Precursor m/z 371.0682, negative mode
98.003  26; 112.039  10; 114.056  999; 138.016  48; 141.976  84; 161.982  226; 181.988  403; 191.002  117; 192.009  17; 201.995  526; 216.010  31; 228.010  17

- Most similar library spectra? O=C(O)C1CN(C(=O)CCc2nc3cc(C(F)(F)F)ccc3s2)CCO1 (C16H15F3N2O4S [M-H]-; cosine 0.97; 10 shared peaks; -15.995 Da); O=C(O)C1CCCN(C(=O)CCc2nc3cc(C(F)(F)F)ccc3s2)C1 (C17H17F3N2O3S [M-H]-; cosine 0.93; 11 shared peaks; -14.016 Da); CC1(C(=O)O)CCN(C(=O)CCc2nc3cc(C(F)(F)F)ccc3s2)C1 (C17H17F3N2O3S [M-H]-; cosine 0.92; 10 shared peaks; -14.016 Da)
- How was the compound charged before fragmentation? [M-H]-
- Formula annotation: C16H15F3N2O3S
- What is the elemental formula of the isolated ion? C16H14F3N2O3S-
- Neutral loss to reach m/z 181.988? C8H12FNO3
- Enter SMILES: O=C(O)C1CCCN1C(=O)CCc1nc2cc(C(F)(F)F)ccc2s1
- Name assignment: (2R)-1-{3-[5-(trifluoromethyl)-1,3-benzothiazol-2-yl]propanoyl}pyrrolidine-2-carboxylic acid
- Instrument: Bruker timsTOF Pro 2
- CE: 60 eV
- Collision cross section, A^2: 185.8
